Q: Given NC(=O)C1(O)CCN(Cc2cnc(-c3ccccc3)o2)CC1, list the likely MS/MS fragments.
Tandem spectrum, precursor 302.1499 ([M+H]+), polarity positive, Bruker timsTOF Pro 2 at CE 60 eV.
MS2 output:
77.038 88
104.050 999
130.065 376
158.060 93
Ion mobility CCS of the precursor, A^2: 173.9
